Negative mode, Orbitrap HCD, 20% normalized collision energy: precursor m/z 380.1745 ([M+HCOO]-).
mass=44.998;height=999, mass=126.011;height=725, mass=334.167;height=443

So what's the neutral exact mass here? 335.1764
So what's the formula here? C18H26ClN3O
Identify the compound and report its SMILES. N1(C2CCCC2)CCC(CNC(=O)Nc2ccccc2Cl)CC1
